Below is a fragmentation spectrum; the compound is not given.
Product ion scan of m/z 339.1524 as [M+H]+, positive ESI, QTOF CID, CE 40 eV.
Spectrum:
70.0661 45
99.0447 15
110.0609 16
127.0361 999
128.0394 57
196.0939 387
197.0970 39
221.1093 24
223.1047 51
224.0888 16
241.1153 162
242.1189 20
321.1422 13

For [M+H]+ the neutral molecule weighs 339.1524 - 1.0073 = 338.1451.
Formula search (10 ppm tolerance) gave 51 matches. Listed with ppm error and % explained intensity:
C14H21F3N2O4 -0.6 ppm, 100%
C12H26N4O3S2 +1.5 ppm, 99%
C17H20F2N2O3 +2.7 ppm, 100%
C10H23N6O5P -4.8 ppm, 100%
C11H21F2N6O2P +5.8 ppm, 100%
Fragment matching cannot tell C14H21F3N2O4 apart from C17H20F2N2O3; the correct formula is C17H20F2N2O3 (+2.7 ppm, RDBE 8).
Going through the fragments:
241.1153 C12H15F2N2O+, loss of C5H6O2
223.1047 C12H13F2N2+, loss of C5H8O3
196.0939 C11H12F2N+, loss of C6H9NO3
127.0361 C7H5F2+, loss of C10H16N2O3
70.0661 C4H8N+, loss of C13H13F2NO3
Possible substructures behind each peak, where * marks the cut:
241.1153 *NC1CCCN(Cc2ccc(F)cc2F)C1=O
127.0361 *Cc1ccc(F)cc1F
Verdict: C1CC(C(=O)NC2CCCN(Cc3ccc(F)cc3F)C2=O)CO1 (formula C17H20F2N2O3).
